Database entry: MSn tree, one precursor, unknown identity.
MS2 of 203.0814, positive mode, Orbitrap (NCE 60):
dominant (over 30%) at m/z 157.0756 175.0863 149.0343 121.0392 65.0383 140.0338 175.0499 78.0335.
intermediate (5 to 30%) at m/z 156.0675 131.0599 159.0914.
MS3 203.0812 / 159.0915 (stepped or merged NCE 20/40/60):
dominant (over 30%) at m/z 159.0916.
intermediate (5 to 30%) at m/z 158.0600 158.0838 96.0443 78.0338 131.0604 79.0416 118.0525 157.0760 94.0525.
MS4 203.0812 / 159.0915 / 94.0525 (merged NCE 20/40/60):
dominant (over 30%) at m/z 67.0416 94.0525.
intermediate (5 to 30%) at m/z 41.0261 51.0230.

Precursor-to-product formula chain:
C11H11N2O2+, minus CO2 gives C10H11N2+
1. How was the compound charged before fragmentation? [M+H]+
2. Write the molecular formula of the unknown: C11H10N2O2
3. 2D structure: O=C(O)c1ccc2nc(C3CC3)cn2c1
4. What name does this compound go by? 2-cyclopropylimidazo[1,2-a]pyridine-6-carboxylic acid
